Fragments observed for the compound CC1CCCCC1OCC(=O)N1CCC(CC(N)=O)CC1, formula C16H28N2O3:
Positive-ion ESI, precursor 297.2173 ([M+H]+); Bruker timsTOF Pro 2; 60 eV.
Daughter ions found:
#m/z,Abund (%),annotation
80.050,8,C5H6N+
81.035,3,C5H5O+
81.071,4,C6H9+
82.065,100,C5H8N+
83.050,17,C5H7O+
84.081,2,C5H10N+
91.056,5,C7H7+
97.064,2,C6H9O+
112.076,3,C6H10NO+
126.092,27,C7H12NO+
